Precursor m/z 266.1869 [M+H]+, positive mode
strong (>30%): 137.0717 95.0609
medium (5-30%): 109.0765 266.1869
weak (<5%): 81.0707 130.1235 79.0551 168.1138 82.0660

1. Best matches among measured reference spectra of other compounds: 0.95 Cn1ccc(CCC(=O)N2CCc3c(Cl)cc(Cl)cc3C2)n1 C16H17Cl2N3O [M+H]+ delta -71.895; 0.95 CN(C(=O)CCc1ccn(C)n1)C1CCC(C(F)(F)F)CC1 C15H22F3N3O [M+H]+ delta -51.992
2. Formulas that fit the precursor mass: C7H23N9S (-0.3 ppm), C14H23N3O2 (+2.2 ppm), C12H28NO3P (-4.0 ppm), C13H28ClNO2 (-4.7 ppm), C7H20FN9O (+8.1 ppm); 7 CHNOPSFCl formulas within 10 ppm
3. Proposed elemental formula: C14H23N3O2
4. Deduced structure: CN(C(=O)CCc1ccn(C)n1)C1CCC(O)CC1
5. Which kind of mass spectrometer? Bruker timsTOF Pro 2
6. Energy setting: 20/40/60 eV combined
7. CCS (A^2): 166.7
